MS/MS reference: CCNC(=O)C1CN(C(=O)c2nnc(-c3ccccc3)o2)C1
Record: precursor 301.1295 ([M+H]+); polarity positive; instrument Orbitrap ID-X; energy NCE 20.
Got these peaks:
44.0130 / 3 [CH2NO+]
58.0649 / 36 [C3H8N+]
72.0441 / 7 [C3H6NO+]
82.0648 / 11 [C5H8N+]
100.0753 / 7 [C5H10NO+]
111.0913 / 6 [C6H11N2+]
147.0550 / 4 [C8H7N2O+]
155.0811 / 100 [C7H11N2O2+]
202.0608 / 3 [C10H8N3O2+]
301.1299 / 13 [C15H17N4O3+]
